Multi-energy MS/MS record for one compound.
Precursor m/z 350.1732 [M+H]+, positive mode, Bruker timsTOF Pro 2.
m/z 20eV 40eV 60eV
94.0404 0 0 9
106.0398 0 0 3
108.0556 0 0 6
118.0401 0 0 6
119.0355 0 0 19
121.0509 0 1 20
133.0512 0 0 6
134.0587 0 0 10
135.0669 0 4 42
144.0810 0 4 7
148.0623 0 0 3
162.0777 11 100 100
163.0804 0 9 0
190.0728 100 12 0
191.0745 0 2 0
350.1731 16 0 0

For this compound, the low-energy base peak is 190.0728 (C8H8N5O+) and the high-energy base peak is 162.0777 (C7H8N5+).
Q: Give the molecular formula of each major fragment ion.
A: 190.0728 C8H8N5O+; 162.0777 C7H8N5+; 121.0509 C5H5N4+; 119.0355 C5H3N4+
Q: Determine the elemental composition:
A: C18H19N7O
Q: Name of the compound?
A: N-[2-(1H-indol-3-yl)ethyl]-2-[methyl(7H-purin-6-yl)amino]acetamide
Q: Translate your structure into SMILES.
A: [nH]1cnc2ncnc(N(C)CC(=O)NCCc3c[nH]c4ccccc34)c12
